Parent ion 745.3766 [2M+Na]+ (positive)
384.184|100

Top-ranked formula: C18H27N5OS. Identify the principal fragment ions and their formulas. 384.184 C18H27N5NaOS+. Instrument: Bruker timsTOF Pro 2. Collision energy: 20/40/60 eV combined. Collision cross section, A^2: 273.7.
